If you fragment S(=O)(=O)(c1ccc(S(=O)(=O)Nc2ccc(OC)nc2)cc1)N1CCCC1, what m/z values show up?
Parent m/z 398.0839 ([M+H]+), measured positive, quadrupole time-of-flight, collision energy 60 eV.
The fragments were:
abundant: 109.0404 [C5H5N2O+]
less abundant: 124.0639 [C6H8N2O+] / 82.0298 / 81.0458 [C4H5N2+]
low abundance: 123.0564 [C6H7N2O+] / 96.0456 [C5H6NO+]
